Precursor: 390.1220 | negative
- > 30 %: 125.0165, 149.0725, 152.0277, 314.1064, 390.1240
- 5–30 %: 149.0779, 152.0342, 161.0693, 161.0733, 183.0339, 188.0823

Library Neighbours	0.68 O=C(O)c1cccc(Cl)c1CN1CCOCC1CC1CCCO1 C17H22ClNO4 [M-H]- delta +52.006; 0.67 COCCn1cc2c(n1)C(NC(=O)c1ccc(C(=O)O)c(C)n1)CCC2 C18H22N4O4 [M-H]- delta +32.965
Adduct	[M-H]-
Candidate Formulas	C17H26FNO4S2 (+1.4 ppm), C19H22ClN3O4 (-1.6 ppm), C11H22N9O3PS (-2.9 ppm), C10H18ClF4N9O (+8.6 ppm), C14H28ClF2N3OS2 (-9.6 ppm); 127 CHNOPSFCl formulas within 10 ppm
Formula	C19H22ClN3O4
Precursor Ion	C19H21ClN3O4-
Fragments	314.1064 C17H17ClN3O-; 152.0277 C8H7ClN-; 125.0165 C7H6Cl-
Name	2-chloro-3-{[4-(3-cyclopropyl-1,2,4-oxadiazol-5-yl)-4-methoxypiperidin-1-yl]methyl}benzoic acid
Smiles	c1(C2CC2)noc(C2(OC)CCN(Cc3cccc(C(=O)O)c3Cl)CC2)n1
Instrument	Bruker timsTOF Pro 2
Collision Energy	20/40/60 eV combined
Ccs	211.0
